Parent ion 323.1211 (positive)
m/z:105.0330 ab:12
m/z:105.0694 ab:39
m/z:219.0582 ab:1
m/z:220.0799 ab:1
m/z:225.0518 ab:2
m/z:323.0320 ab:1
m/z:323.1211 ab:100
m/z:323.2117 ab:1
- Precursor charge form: [M+H]+
- Formula: C19H18N2OS
- Notable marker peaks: 105.0330 = benzoyl
- Elucidated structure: Cc1csc(=NC(=O)c2ccccc2)n1CCc1ccccc1
- Instrument: Orbitrap ID-X
- CE: NCE 20
